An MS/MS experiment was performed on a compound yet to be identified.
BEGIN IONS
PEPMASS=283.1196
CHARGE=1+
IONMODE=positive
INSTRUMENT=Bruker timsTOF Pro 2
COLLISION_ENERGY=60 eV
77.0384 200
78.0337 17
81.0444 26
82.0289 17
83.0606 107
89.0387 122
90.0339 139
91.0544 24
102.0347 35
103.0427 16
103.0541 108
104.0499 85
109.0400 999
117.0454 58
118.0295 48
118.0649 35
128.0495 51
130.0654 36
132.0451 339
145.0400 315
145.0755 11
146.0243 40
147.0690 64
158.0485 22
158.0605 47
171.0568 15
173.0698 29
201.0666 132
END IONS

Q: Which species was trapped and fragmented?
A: [M+H]+
Q: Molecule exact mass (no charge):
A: 282.1117
Q: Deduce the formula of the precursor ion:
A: C15H15N4O2+
Q: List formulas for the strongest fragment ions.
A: 201.0666 C11H9N2O2+; 109.0400 C5H5N2O+; 90.0339 C6H4N+; 83.0606 C4H7N2+; 77.0384 C6H5+
Q: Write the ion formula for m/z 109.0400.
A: C5H5N2O+
Q: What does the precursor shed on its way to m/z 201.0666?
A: C4H6N2
Q: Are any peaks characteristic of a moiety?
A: 77.0384 = phenyl
Q: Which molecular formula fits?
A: C15H14N4O2
Q: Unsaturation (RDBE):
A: 11
Q: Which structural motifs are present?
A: amide, benzene ring, pyrazole
Q: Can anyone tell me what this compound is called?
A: 1-methyl-N-[3-(4-methyl-1,3-oxazol-2-yl)phenyl]-1H-pyrazole-5-carboxamide
Q: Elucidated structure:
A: c1ccc(-c2nc(C)co2)cc1NC(=O)c1ccnn1C
